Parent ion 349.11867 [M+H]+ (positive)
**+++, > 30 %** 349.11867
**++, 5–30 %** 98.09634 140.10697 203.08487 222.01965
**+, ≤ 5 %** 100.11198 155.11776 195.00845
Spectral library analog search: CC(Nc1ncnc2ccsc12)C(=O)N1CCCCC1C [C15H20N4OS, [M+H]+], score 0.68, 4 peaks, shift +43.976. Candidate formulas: C12H18ClFN6O3 (+0.3 ppm), C15H19F3N2O2S (-1.6 ppm), C18H21O5P (-3.6 ppm), C15H16F4N2O3 (+4.8 ppm); 47 CHNOPSFCl formulas within 5 ppm. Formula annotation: C15H19F3N2O2S. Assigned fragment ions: 222.01965 C8H7F3NOS+; 203.08487 C8H15N2O2S+; 98.09634 C6H12N+. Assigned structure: O=C(CN=S(=O)(c1ccccc1)C(F)(F)F)N1CCCCCC1. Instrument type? Orbitrap ID-X. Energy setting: NCE 20%.
